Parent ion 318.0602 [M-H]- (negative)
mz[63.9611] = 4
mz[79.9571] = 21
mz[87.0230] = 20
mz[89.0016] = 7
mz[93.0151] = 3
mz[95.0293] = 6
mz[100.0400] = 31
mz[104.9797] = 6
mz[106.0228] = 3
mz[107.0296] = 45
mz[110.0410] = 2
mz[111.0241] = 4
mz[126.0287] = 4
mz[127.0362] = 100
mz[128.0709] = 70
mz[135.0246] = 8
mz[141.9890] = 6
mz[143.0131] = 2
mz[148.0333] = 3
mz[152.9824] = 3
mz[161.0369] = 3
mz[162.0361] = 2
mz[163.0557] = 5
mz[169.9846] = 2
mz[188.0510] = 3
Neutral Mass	319.0690
Formula	C13H15F2NO4S
Fragments	141.9890 C6H3FOS-, 128.0709 C6H10NO2-, 127.0362 C7H5F2-, 107.0296 C7H4F-, 100.0400 C4H6NO2-, 95.0293 C6H4F-, 87.0230 C7H3-, 79.9571 O3S-
Rdbe	6
Smiles	O=C(O)CN(C1CCC1)S(=O)(=O)Cc1ccc(F)cc1F
Instrument	Bruker timsTOF Pro 2
Collision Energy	60 eV
Ccs	174.9
